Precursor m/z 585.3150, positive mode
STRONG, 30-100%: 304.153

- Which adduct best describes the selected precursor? [2M+Na]+
- Which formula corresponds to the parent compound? C15H23NO4
- Which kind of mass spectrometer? Bruker timsTOF Pro 2
- Collision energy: 40 eV
- Collision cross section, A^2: 245.0
